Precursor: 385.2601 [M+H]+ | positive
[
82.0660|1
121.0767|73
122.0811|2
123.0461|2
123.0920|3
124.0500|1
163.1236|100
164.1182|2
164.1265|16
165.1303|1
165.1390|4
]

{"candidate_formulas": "C22H32N4O2 (+0.8 ppm), C19H36ClF3N2 (+2.4 ppm), C17H33ClN8 (+3.0 ppm), C20H37N2O3P (-3.5 ppm), C12H36N10S2 (-9.8 ppm); 37 CHNOPSFCl formulas within 10 ppm", "formula": "C22H32N4O2", "smiles": "Cc1cc(C(=O)NC2CCN(Cc3ccc(N(C)C(C)C)nc3)CC2)c(C)o1", "instrument": "Bruker timsTOF Pro 2", "collision_energy": "40 eV", "ccs": "209.5"}
